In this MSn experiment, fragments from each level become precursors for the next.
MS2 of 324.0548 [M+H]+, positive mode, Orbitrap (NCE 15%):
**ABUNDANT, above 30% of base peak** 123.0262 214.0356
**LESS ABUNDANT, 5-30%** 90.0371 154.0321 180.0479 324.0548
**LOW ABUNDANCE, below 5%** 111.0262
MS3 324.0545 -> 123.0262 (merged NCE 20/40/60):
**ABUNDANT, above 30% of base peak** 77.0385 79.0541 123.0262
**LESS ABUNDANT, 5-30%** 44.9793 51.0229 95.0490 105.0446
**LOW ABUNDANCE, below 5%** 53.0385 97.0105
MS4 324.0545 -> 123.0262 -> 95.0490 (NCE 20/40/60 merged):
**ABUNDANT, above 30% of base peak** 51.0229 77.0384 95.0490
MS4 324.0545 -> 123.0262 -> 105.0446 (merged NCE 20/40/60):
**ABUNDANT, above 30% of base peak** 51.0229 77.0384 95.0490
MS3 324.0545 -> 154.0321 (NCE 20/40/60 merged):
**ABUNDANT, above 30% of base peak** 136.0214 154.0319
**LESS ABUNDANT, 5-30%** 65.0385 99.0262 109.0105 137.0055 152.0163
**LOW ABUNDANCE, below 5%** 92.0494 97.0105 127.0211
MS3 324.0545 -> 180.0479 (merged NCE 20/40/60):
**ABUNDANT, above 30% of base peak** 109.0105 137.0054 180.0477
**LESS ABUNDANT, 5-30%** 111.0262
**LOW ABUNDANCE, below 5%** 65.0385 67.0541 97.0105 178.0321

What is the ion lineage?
C15H18NOS3+ -(C8H11NOS2)-> C7H7S+
C15H18NOS3+ -(C8H10S2)-> C7H8NOS+
C15H18NOS3+ -(C6H8S2)-> C9H10NOS+
Formula	C15H17NOS3
Smiles	O=C(Cc1cccs1)N1CCSC(c2cccs2)CC1
